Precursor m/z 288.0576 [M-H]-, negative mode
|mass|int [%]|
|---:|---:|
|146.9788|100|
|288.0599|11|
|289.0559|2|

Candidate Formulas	C11H16ClN3O2S (-1.0 ppm), C8H14ClF2N3O4 (+2.7 ppm), C10H5F2N9 (+4.4 ppm), C7H16ClN3O7 (-9.7 ppm), C7H11F4N5OS (+9.8 ppm); 47 CHNOPSFCl formulas within 10 ppm
Formula	C11H16ClN3O2S
Fragments	146.9788 C4H4ClN2S-
Rdbe	5
Smiles	Cc1nsc(NC(=O)NC2(C)CCOCC2)c1Cl
Instrument	Bruker timsTOF Pro 2
Collision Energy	20 eV
Ccs	187.0
